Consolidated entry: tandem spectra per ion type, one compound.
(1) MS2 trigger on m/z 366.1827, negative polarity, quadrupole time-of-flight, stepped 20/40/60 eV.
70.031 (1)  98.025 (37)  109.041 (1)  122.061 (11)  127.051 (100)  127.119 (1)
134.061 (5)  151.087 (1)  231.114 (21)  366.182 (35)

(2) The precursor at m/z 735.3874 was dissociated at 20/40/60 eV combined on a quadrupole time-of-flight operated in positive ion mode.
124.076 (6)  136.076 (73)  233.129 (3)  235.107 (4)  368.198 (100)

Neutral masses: 367.1900 from 366.1827 as [M-H]-, 367.1901 from 735.3874 as [2M+H]+.
{"formula": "C21H25N3O3", "fragments": "from the [2M+H]+ precursor, 368.198 C21H26N3O3+, 235.107 C12H15N2O3+, 136.076 C8H10NO+, 124.076 C7H10NO+", "smiles": "Cc1cc(C)c(CNC(=O)C2CC(=O)N(CCc3ccccc3)C2)c(=O)[nH]1"}
